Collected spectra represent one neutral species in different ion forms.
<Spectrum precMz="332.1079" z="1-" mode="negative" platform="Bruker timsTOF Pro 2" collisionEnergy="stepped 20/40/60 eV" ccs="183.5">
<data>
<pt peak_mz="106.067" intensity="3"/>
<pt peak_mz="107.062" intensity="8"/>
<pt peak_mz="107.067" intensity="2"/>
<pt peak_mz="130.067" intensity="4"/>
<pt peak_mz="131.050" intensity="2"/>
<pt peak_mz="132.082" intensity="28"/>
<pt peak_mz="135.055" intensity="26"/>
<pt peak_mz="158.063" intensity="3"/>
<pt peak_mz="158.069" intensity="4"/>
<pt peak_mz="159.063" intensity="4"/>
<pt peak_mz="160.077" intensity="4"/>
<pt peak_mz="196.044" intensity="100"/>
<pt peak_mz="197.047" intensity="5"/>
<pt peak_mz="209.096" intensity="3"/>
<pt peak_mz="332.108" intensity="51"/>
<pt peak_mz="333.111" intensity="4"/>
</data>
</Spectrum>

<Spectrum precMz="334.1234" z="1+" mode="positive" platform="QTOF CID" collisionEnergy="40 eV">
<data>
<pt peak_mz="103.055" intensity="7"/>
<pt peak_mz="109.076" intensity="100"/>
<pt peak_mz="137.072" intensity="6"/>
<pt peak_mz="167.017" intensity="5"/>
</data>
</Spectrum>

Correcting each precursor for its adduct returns 333.1152 from 332.1079 as [M-H]-; 333.1161 from 334.1234 as [M+H]+.
Formula: C16H19N3O3S
Fragments: from the [M+H]+ precursor, 167.017 C8H7O2S+; 137.072 C7H9N2O+; 109.076 C6H9N2+; 103.055 C8H7+
Smiles: Cc1n[nH]c(C)c1CC(=O)N(C)C1CS(=O)(=O)c2ccccc21
Name: 2-(3,5-dimethyl-1H-pyrazol-4-yl)-N-(1,1-dioxo-2,3-dihydro-1lambda6-benzothiophen-3-yl)-N-methylacetamide
